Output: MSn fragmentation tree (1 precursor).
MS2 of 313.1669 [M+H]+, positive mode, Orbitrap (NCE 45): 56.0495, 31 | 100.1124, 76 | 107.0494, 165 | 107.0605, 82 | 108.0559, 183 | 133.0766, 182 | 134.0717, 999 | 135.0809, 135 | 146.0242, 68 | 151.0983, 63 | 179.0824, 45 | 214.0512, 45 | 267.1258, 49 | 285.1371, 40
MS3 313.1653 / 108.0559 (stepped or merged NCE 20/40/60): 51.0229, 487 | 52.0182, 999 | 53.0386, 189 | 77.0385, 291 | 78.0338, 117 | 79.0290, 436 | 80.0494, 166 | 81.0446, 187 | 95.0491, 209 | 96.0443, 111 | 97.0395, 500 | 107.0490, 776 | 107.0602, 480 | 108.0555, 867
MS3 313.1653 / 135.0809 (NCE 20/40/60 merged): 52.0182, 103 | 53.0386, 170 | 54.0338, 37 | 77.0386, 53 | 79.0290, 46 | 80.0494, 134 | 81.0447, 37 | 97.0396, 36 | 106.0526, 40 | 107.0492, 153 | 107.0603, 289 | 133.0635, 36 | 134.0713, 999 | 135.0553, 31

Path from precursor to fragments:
C17H21N4O2+, minus C12H15NO2 gives C5H6N3+
C17H21N4O2+, minus C8H10N4O gives C9H11O+
Identify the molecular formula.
C17H20N4O2
Enter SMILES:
c1cc(CC(=O)NC2CN(c3cnccn3)C2)ccc1OCC
